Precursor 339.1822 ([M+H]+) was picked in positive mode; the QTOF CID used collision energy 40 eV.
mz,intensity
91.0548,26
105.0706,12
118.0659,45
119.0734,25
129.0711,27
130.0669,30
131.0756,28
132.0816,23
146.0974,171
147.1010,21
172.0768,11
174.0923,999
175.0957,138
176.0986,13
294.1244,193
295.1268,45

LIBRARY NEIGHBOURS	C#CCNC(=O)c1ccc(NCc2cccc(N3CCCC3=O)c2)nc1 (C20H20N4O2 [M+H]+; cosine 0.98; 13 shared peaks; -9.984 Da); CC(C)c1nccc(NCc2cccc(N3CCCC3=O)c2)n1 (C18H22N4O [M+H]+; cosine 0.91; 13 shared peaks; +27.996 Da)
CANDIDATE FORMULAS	C19H22N4O2 (+1.9 ppm), C17H27N2O3P (-3.0 ppm), C9H23FN10OS (-3.5 ppm); 39 CHNOPSFCl formulas within 10 ppm
FORMULA	C19H22N4O2
PRECURSOR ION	C19H23N4O2+
FRAGMENTS	294.1244 C17H16N3O2+; 174.0923 C11H12NO+; 146.0974 C10H12N+
NEUTRAL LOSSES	C2H7N (dimethylamine or ethylamine) to 294.1244
DIAGNOSTIC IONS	91.0548 = benzyl/tropylium
SMILES	CCNC(=O)c1ccc(NCc2cccc(N3CCCC3=O)c2)nc1
